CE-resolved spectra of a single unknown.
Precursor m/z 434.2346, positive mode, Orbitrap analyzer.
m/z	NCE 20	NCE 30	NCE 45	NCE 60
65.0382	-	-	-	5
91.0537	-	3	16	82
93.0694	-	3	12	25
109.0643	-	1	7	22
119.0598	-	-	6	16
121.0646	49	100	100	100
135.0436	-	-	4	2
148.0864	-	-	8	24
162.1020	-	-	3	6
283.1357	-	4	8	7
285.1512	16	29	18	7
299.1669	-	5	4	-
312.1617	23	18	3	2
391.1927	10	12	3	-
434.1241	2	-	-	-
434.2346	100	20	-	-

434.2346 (C25H29FN5O+) dominates at low energy and 121.0646 (C8H9O+) at high energy.
ADDUCT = [M+H]+
FRAGMENTS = 391.1927 C23H24FN4O+, 312.1617 C17H19FN5+, 285.1512 C16H18FN4+, 148.0864 C8H10N3+, 121.0646 C8H9O+, 119.0598 C7H7N2+, 109.0643 C7H9O+, 93.0694 C7H9+
FORMULA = C25H28FN5O
SMILES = COc1ccccc1CN1CCc2nc(N3CCN(c4ccccc4F)CC3)ncc2C1
NAME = 1-(2-FLUOROPHENYL)-4-{6-[(2-METHOXYPHENYL)METHYL]-5H,6H,7H,8H-PYRIDO[4,3-D]PYRIMIDIN-2-YL}PIPERAZINE
